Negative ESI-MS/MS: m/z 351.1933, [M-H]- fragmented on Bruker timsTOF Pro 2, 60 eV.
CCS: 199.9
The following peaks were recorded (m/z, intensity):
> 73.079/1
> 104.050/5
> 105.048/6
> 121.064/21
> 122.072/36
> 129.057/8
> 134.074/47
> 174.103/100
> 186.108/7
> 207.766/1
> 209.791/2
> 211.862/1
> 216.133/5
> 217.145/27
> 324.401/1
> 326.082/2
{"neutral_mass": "352.2012", "precursor_ion": "C19H23N6O-", "formula": "C19H24N6O", "smiles": "CCc1ncncc1C(=O)N1CC(c2nc(C3CC3)n[nH]2)C(C2CC2)C1"}
